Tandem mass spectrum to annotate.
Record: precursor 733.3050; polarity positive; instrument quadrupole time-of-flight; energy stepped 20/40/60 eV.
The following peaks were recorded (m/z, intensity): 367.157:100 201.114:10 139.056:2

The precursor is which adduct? [2M+H]+. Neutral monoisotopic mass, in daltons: 366.1492. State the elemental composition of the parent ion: C40H39F2N8O4+. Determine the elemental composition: C20H19FN4O2. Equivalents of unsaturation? 13. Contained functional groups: amide; methoxy; benzene ring; aryl fluoride. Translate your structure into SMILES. c1(NC(=O)Cc2cc(F)ccc2OC)cccc(-c2nc(C3CC3)n[nH]2)c1.
